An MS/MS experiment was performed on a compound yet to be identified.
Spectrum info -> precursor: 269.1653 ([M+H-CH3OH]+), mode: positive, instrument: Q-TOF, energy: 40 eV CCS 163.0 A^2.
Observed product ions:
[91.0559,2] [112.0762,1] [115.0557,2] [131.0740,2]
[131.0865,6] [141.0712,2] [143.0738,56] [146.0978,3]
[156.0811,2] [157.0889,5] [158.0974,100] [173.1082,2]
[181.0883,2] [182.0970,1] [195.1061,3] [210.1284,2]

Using [M+H-CH3OH]+, the arithmetic 269.1653 + 31.0189 gives 300.1842 Da for M.
Within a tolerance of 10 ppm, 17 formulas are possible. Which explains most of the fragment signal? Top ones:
C18H24N2O2 +1.5 ppm, 100%
C8H22F2N8O2 +2.9 ppm, 68%
C11H21FN8O +6.7 ppm, 100%
Tie-break: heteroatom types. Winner C18H24N2O2 (+1.5 ppm, RDBE 8); runner-up C11H21FN8O needs more element kinds.
Annotated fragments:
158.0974 C11H12N+, loss of C6H9NO
157.0889 C11H11N+, loss of C6H10NO
143.0738 C10H9N+, loss of C7H12NO
Formula C18H24N2O2 - structure COC1(CC(=O)NCCc2c[nH]c3c(C)cccc23)CCC1.
